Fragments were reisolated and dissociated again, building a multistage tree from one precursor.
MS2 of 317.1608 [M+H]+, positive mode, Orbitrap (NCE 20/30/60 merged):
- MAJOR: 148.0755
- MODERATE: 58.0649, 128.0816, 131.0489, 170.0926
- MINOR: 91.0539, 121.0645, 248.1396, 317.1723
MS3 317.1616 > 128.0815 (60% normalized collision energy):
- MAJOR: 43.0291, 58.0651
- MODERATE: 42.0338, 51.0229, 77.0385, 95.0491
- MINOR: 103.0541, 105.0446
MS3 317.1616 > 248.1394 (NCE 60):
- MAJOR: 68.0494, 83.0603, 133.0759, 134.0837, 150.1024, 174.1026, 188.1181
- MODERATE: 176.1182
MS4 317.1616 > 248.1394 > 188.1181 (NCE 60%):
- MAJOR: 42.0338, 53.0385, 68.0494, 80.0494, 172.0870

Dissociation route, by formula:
C16H21N4O3+ -(C11H11NO2)-> C5H10N3O+
C16H21N4O3+ -(C3H3NO)-> C13H18N3O2+ -(C2H4O2)-> C11H14N3+
{"formula": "C16H20N4O3", "smiles": "CC(=O)NC(C)(C)c1noc(C2NCCOc3ccccc32)n1"}
